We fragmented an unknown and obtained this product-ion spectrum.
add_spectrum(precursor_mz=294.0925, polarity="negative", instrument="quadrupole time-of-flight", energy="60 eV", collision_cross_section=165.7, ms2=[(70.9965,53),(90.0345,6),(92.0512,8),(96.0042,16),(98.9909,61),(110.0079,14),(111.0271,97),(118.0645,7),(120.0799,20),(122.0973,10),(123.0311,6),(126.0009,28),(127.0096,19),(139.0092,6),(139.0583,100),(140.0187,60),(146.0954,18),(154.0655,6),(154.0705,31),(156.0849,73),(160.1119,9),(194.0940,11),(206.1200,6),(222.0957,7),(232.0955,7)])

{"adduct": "[M-H]-", "neutral_mass": "295.0991", "precursor_ion": "C13H16N3O3S-", "formula": "C13H17N3O3S", "groups": "carboxylic acid, amide, pyrrolidine", "name": "1-(4-methyl-1,2,3-thiadiazole-5-carbonyl)-octahydro-1H-indole-2-carboxylic acid", "smiles": "Cc1nnsc1C(=O)N1C(C(=O)O)CC2CCCCC21"}
